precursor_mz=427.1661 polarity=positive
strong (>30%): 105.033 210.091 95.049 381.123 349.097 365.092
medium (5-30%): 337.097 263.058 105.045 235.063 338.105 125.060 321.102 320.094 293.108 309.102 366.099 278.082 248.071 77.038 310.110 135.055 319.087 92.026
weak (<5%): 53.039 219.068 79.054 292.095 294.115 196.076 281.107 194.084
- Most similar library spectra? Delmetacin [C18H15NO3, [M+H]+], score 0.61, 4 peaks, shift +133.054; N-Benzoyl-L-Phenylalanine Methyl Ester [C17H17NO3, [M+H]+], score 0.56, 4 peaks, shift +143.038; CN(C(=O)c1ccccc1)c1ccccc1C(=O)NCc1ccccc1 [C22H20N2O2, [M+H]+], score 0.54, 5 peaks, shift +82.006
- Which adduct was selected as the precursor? [M+H]+
- Neutral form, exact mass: 426.1580
- Formula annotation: C26H22N2O4
- Groups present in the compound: ester; ketone; methoxy; benzene ring; pyrazole
- So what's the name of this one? ethyl 4-benzoyl-1-(3-methoxyphenyl)-5-phenyl-1H-pyrazole-3-carboxylate
- Top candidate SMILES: c1(-c2c(C(=O)c3ccccc3)c(C(=O)OCC)nn2-c2cccc(OC)c2)ccccc1
- Instrument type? Orbitrap ID-X
- Which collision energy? 60% (normalized)
